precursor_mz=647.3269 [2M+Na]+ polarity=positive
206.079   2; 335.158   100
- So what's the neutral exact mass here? 312.1685
- Chemical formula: C15H24N2O5
- Assign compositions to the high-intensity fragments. 335.158 C15H24N2NaO5+
- Identify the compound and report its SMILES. CN(CC(=O)N1CCCC(C(=O)O)C1)C(=O)CC1CCCO1
- Instrument: Bruker timsTOF Pro 2
- Energy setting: 20/40/60 eV combined
- CCS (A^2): 232.6
